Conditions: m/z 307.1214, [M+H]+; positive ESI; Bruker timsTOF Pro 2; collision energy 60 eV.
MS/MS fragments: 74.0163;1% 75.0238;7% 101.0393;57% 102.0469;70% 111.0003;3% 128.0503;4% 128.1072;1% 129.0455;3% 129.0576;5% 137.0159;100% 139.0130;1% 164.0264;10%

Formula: C16H19ClN2O2
Smiles: CC1CN(Cc2coc(-c3cccc(Cl)c3)n2)CC(C)O1
Name: 4-{[2-(3-chlorophenyl)-1,3-oxazol-4-yl]methyl}-2,6-dimethylmorpholine
